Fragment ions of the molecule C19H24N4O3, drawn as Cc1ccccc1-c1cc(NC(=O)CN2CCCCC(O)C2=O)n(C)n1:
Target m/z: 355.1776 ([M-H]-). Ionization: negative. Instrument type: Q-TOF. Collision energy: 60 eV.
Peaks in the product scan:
255.125	2
243.125	3
226.099	5
198.067	5
186.104	46
184.088	35
182.072	3
171.080	100
